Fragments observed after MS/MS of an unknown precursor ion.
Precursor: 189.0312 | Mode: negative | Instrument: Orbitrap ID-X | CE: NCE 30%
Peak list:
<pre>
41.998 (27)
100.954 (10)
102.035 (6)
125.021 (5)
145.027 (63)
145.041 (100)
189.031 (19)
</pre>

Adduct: [M-H]-
State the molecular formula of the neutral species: C9H6N2O3
Substructures: carboxylic acid, benzene ring
Structure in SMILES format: O=C(O)c1ccc(-c2ncno2)cc1
